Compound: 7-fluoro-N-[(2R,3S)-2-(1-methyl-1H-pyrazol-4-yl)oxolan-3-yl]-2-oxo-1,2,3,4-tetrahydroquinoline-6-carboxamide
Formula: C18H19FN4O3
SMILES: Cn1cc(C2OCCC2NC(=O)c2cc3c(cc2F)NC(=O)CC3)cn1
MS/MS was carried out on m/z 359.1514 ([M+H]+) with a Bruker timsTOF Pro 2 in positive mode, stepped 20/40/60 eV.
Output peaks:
-----
109.045:2 C7H6F+
135.049:2 C8H6FN+
136.056:10 C8H7FN+
150.036:5 C8H5FNO+
150.103:14
151.096:2
164.051:10 C9H7FNO+
192.046:100 C10H7FNO2+
277.099:6 C14H14FN2O3+
359.152:6 C18H20FN4O3+
-----
Ion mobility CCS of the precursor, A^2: 193.4
